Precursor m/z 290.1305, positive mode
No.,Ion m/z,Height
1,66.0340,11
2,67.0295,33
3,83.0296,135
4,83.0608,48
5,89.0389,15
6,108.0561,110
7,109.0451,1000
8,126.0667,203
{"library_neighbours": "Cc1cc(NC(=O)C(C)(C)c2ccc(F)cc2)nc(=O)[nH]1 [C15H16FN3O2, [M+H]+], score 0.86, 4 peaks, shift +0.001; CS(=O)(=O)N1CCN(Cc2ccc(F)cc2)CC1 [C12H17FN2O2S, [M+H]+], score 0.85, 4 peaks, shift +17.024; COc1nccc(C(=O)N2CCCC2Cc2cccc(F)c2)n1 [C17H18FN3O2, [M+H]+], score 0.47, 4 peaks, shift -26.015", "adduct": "[M+H]+", "neutral_mass": "289.1227", "candidate_formulas": "C7H18ClF2N7O (+1.0 ppm), C15H16FN3O2 (+2.0 ppm), C10H17ClFN7 (+4.9 ppm), C9H18F3N3O4 (-5.9 ppm), C10H16F5N3O (+6.5 ppm); 25 CHNOPSFCl formulas within 10 ppm", "formula": "C15H16FN3O2", "diagnostic_ions": "109.0451 = fluorobenzyl", "smiles": "Cc1cc(NC(=O)C(C)Cc2cccc(F)c2)nc(=O)[nH]1", "instrument": "Bruker timsTOF Pro 2", "collision_energy": "60 eV", "ccs": "163.3"}
